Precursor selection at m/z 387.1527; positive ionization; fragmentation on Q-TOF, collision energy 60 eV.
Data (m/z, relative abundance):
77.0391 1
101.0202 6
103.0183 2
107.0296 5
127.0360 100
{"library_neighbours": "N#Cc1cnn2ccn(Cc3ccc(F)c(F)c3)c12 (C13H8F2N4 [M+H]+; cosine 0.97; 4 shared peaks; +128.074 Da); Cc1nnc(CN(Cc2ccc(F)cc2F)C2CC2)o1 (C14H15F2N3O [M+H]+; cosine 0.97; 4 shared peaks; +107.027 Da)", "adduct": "[M+H]+", "formula": "C21H20F2N2O3", "fragments": "127.0360 C7H5F2+, 107.0296 C7H4F+", "groups": "amide; imide; benzene ring; aryl fluoride", "smiles": "CCCCN1C(=O)c2ccc(C(=O)N(C)Cc3ccc(F)cc3F)cc2C1=O"}
